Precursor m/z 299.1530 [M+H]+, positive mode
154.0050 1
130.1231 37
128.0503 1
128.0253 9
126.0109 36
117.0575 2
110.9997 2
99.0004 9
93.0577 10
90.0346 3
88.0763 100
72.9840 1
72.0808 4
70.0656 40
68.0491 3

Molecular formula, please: C15H23ClN2O2
What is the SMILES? CC(O)CN(CCC(=O)Nc1ccccc1Cl)C(C)C
Best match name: N-(2-chlorophenyl)-3-[(2-hydroxypropyl)(propan-2-yl)amino]propanamide
Instrument: Bruker timsTOF Pro 2
Which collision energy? 60 eV
Collision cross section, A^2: 172.5
